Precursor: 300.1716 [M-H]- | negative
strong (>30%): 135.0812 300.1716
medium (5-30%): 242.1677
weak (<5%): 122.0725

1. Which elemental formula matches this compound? C17H23N3O2
2. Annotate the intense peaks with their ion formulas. 242.1677 C15H20N3-; 135.0812 C9H11O-
3. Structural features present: amide, benzene ring, pyrazole
4. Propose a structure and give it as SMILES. Cc1cc(C)c(OCC(=O)Nc2c(C)c(C)nn2C)c(C)c1
5. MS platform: Bruker timsTOF Pro 2
6. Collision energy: 20/40/60 eV combined
7. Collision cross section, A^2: 188.9
